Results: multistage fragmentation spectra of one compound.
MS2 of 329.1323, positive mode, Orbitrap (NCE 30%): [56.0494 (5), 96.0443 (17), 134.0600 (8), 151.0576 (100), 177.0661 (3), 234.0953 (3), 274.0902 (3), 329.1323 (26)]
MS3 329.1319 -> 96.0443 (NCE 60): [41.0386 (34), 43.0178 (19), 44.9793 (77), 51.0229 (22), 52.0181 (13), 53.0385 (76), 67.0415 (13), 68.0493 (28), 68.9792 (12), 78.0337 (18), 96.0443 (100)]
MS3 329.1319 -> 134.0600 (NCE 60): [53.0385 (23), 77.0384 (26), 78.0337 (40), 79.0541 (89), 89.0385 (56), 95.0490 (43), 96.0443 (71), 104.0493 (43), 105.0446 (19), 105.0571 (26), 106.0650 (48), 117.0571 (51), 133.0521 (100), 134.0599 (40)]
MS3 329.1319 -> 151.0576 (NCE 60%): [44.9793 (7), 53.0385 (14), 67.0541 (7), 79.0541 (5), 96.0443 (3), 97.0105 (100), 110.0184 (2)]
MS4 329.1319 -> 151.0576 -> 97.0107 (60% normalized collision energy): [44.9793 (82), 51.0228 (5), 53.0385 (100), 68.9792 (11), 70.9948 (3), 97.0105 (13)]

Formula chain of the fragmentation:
C18H21N2O2S+ -(C13H15NOS)-> C5H6NO+
C18H21N2O2S+ -(C10H13NOS)-> C8H8NO+
C18H21N2O2S+ -(C9H10N2O2)-> C9H11S+ -(C4H6)-> C5H5S+
Ion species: [M+H]+. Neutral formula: C18H20N2O2S. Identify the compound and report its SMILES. O=C(N1CC(Oc2cccnc2)C1)C1(c2cccs2)CCCC1.
